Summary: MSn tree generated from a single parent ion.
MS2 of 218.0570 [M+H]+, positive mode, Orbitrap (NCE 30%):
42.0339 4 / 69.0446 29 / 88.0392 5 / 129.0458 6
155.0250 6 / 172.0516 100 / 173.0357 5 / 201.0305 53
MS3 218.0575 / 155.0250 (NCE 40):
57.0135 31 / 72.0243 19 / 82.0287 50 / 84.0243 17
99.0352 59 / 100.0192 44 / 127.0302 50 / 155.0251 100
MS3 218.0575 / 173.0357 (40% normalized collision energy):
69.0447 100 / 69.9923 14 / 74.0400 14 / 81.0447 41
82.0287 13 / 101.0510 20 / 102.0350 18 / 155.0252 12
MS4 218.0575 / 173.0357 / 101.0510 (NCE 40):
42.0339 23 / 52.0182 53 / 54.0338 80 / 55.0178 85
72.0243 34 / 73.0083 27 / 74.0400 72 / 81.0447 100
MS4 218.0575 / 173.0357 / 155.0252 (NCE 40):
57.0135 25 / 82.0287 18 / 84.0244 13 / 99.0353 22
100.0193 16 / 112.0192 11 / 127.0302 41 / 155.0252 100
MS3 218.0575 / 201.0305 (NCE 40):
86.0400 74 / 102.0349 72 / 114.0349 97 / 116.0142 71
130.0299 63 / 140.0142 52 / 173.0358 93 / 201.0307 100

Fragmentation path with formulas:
C7H9FN3O4+, minus CH5NO2 gives C6H4FN2O2+
C7H9FN3O4+, minus CH3NO gives C6H6FN2O3+, minus C2O3 gives C4H6FN2+
C7H9FN3O4+, minus CH3NO gives C6H6FN2O3+, minus H2O gives C6H4FN2O2+
C7H9FN3O4+, minus H3N gives C7H6FN2O4+
- Best-fit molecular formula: C7H8FN3O4
- Which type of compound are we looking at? Amino acids, peptides, and analogues
- Any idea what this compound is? (S)-(-)-5-fluorowillardiine
- Best-matching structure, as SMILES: NC(Cn1cc(F)c(=O)[nH]c1=O)C(=O)O
